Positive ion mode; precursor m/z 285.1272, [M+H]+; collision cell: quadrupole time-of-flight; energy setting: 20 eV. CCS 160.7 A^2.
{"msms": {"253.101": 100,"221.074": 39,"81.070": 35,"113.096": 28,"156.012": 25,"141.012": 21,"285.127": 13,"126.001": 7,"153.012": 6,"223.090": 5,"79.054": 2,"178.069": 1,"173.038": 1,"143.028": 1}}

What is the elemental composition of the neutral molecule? C13H20N2O3S. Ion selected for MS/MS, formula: C13H21N2O3S+. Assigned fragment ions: 253.101 C12H17N2O2S+, 221.074 C11H13N2OS+, 156.012 C6H6NO2S+, 113.096 C7H13O+, 81.070 C6H9+. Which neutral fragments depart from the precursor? CH4O (methanol) to 253.101. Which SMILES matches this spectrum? COCc1ncsc1C(=O)NC1CCCCC1OC. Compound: N-(2-methoxycyclohexyl)-4-(methoxymethyl)-1,3-thiazole-5-carboxamide.
